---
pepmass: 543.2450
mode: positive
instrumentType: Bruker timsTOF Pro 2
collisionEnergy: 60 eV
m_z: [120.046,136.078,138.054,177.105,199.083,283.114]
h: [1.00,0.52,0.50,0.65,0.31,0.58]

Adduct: [2M+Na]+
Formula: C13H16N4O2
Fragments: 120.046 C7H6NO+
Smiles: Cc1cccc(C(=O)NC(C)(C)c2noc(C)n2)n1
